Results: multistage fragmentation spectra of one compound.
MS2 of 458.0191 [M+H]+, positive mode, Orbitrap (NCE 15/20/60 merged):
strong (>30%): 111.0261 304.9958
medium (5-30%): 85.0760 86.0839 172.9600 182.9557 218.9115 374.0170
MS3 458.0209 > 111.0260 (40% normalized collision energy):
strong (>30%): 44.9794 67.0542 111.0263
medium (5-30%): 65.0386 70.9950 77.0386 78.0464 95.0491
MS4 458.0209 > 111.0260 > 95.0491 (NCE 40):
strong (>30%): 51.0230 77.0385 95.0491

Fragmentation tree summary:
C17H21BrN3O3S2+ -(C11H14BrN3O3S)-> C6H7S+
Composition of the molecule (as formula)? C17H20BrN3O3S2. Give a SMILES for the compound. CC(NC(=O)N1CCN(S(=O)(=O)c2cccc(Br)c2)CC1)c1cccs1.
